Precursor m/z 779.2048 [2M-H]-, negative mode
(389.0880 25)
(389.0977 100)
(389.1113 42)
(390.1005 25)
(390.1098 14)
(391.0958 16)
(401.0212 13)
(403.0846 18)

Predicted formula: C19H19FN2O4S. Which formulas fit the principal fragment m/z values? 389.0977 C19H18FN2O4S-. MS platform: Bruker timsTOF Pro 2. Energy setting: 20 eV. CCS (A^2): 263.9.
